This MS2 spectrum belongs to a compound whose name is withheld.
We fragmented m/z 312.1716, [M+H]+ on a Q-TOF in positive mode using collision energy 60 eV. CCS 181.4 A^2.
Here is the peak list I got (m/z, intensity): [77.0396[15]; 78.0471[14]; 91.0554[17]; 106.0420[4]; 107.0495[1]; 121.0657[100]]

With [M+H]+ as the ion type, we get M = 312.1716 - 1.0073 = 311.1643.
formula_candidates=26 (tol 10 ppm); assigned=C18H21N3O2; error=+3.0 ppm; rdbe=10
Working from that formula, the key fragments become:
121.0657 C8H9O+, loss of C10H13N3O; methoxybenzyl
91.0554 C7H7+, loss of C11H15N3O2; benzyl/tropylium
78.0471 C6H6+, loss of C12H16N3O2
77.0396 C6H5+, loss of C12H17N3O2; phenyl
Explained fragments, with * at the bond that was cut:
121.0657 *Cc1ccc(OC)cc1
91.0554 *Cc1ccc(*)cc1
78.0471 *c1ccc(*)cc1
77.0396 *c1ccc(*)cc1
Verdict: N-{1-[(4-methoxyphenyl)methyl]-1H-pyrazol-3-yl}bicyclo[3.1.0]hexane-6-carboxamide, formula C18H21N3O2, SMILES COc1ccc(Cn2ccc(NC(=O)C3C4CCCC43)n2)cc1.
